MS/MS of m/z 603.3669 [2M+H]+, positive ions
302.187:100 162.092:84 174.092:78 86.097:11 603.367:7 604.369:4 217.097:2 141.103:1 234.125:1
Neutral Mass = 301.1790
Formula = C17H23N3O2
Fragments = 302.187 C17H24N3O2+; 174.092 C11H12NO+; 162.092 C10H12NO+
Rdbe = 8
Smiles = O=C(NCc1ccc(N2CCCC2=O)cc1)NC1CCCC1
Name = 3-cyclopentyl-1-{[4-(2-oxopyrrolidin-1-yl)phenyl]methyl}urea
Instrument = Bruker timsTOF Pro 2
Collision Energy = stepped 20/40/60 eV
Ccs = 241.1
